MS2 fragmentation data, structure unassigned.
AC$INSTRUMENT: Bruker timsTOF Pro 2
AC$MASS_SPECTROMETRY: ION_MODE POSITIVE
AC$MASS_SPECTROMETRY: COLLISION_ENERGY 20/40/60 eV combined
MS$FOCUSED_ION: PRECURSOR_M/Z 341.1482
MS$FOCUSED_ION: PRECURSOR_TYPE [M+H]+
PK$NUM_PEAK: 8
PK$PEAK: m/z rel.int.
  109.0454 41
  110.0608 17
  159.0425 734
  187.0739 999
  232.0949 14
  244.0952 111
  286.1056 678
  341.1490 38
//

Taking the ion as [M+H]+, the neutral mass is 341.1482 - 1.0073 = 340.1409 Da.
Of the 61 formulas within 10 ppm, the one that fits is C17H19F3N2O2 (+3.1 ppm, RDBE 8).
Assigned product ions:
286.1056 C14H15F3NO2+, loss of C3H5N
244.0952 C12H13F3NO+, loss of C5H7NO
187.0739 C10H10F3+, loss of C7H10N2O2
Our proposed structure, C#CCNC(=O)CCNC(=O)C(C)(C)c1cccc(C(F)(F)F)c1, matches the formula C17H19F3N2O2.
